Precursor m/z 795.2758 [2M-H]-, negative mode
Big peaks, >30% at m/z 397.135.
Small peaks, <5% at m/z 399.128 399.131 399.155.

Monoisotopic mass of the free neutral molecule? 398.1413
Neutral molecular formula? C20H22N4O3S
Instrument: Bruker timsTOF Pro 2
Energy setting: 20 eV
CCS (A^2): 277.9
